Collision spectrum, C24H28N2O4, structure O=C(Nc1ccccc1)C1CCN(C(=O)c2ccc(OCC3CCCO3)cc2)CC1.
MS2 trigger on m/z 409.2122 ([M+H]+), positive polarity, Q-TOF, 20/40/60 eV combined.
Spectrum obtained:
DOMINANT [> 30 %]:
121.0288 [C7H5O2+],205.0865 [C12H13O3+],316.1551 [C18H22NO4+],409.2129 [C24H29N2O4+]
INTERMEDIATE [5–30 %]:
85.0650 [C5H9O+],93.0337 [C6H5O+],187.1233 [C12H15N2+]
MINOR [≤ 5 %]:
67.0545 [C5H7+]
